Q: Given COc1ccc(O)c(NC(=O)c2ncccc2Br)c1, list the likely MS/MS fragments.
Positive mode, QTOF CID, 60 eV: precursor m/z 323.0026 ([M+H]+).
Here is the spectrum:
ions = {75.011: (54, "C5HN+"), 76.019: (196, "C5H2N+"), 105.929: 43, 128.934: 45, 155.945: (1000, "C5H3BrN+"), 173.956: 21, 182.955: (50, "C6H4BrN2+"), 232.971: 29, 233.980: 23, 261.973: (21, "C11H7BrN2O+")}
